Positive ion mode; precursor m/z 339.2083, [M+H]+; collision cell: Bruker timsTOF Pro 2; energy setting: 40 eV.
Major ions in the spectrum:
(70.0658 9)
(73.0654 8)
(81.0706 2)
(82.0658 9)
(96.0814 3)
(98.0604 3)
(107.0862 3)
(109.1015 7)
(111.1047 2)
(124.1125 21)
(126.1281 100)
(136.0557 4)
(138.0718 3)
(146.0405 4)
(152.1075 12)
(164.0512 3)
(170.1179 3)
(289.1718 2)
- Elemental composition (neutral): C18H27FN2O3
- Structure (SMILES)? c1cc(C(CNC(=O)N2CC(C)(C)OC(C)(C)C2)OC)ccc1F
